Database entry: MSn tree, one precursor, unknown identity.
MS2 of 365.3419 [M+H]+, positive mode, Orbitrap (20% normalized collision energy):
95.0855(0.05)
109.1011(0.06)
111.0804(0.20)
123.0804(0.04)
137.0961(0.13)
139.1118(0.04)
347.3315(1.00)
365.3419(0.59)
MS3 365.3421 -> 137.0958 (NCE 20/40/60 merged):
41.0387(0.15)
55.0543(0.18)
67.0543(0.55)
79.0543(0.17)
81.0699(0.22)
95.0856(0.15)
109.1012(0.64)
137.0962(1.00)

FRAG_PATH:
C24H45O2+ -(C15H32O)-> C9H13O+
Which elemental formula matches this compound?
C24H44O2
What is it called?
tCFA15
Elucidated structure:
C(CCCCCCCCCCO)CCCCC1=C(C)C(=O)CCC1(C)C
